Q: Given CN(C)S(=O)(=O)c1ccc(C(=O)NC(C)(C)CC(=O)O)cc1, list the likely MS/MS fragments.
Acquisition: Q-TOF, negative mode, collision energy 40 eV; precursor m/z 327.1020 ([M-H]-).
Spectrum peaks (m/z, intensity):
strong (>30%): 139.9931 [C6H4O2S-] 184.0437 [C8H10NO2S-] 227.0490 [C9H11N2O3S-]
medium (5-30%): 64.9694 [HO2S-] 108.0118 [C2H6NO2S-] 226.0549 [C10H12NO3S-] 267.0812 [C12H15N2O3S-]
weak (<5%): 76.0309 [C6H4-]
CCS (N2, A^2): 182.3
